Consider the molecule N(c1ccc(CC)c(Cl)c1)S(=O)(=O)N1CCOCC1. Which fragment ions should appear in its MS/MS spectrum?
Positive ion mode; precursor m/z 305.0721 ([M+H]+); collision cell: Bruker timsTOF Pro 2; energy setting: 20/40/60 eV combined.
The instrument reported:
strong (>30%): 91.0551 [C7H7+] 118.0653 [C8H8N+] 127.0321 140.0262 [C7H7ClN+] 154.0414 [C8H9ClN+] 154.0448 155.0483
medium (5-30%): 117.0577 [C8H7N+] 119.0746 [C8H9N+]
CCS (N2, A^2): 165.1
